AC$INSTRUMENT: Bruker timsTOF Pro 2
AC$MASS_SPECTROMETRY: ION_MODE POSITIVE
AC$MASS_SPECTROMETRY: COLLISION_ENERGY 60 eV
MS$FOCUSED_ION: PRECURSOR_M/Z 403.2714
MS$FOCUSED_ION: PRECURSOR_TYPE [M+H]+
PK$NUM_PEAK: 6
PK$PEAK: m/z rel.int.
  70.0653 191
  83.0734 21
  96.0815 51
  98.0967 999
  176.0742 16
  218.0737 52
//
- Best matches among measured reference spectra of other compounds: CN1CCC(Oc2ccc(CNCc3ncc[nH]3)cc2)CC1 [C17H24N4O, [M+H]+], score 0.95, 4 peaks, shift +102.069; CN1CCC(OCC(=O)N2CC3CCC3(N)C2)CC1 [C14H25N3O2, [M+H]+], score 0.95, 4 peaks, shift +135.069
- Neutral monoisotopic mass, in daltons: 402.2631
- Proposed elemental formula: C22H34N4O3
- Detected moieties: amide; tertiary amine; benzene ring; piperidine
- What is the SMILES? Cc1ccc(NC(=O)COC2CCN(C)CC2)cc1NC(=O)CN1CCCCC1
- Can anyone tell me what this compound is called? N-{4-methyl-3-[2-(piperidin-1-yl)acetamido]phenyl}-2-[(1-methylpiperidin-4-yl)oxy]acetamide
